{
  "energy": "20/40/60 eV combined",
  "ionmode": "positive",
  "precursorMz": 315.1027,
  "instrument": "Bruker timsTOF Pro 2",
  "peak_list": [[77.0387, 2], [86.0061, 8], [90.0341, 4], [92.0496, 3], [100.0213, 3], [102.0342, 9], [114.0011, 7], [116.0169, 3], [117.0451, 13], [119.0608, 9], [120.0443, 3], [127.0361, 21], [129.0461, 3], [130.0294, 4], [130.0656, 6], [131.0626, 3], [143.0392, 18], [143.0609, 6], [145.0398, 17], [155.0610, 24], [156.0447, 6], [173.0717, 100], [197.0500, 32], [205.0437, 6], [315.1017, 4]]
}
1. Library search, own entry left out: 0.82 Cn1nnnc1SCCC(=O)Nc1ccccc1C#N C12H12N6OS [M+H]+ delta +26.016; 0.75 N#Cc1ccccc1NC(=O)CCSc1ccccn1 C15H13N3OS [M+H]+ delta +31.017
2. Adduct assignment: [M+H]+
3. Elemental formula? C14H14N6OS
4. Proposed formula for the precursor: C14H15N6OS+
5. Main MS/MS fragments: 197.0500 C7H9N4OS+, 173.0717 C10H9N2O+, 155.0610 C10H7N2+, 145.0398 C8H5N2O+, 143.0392 C4H7N4S+
6. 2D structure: N#Cc1ccccc1NC(=O)CCSc1nnnn1C1CC1
